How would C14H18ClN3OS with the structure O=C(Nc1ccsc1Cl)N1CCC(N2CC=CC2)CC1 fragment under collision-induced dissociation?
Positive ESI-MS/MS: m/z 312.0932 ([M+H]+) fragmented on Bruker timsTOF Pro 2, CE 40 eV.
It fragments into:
- ABUNDANT [> 30 %]: 84.0815 108.0811 151.0868
- LESS ABUNDANT [5–30 %]: 67.0550 68.0503 80.0502 82.0657 110.0608 112.0761
- LOW ABUNDANCE [≤ 5 %]: 65.0393 69.0596 70.0648 81.0704 82.0289 131.9675 159.9615
